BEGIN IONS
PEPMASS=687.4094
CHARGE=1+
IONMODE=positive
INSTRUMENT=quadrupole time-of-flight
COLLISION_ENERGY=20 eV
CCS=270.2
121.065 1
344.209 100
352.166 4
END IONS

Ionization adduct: [2M+H]+. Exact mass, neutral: 343.2008. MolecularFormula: C18H25N5O2. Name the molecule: N-[(2-methoxyphenyl)methyl]-N,5-dimethyl-1-(piperidin-4-yl)-1H-1,2,3-triazole-4-carboxamide. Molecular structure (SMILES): COc1ccccc1CN(C)C(=O)c1nnn(C2CCNCC2)c1C.
